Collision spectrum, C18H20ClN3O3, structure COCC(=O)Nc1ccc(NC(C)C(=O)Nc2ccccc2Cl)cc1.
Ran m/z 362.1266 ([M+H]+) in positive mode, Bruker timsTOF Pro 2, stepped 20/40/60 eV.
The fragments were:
- + (up to 5%): 134.084, 180.090
- ++ (5 to 30%): 147.092, 119.072, 118.066
- +++ (over 30%): 207.114
CCS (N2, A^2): 195.6
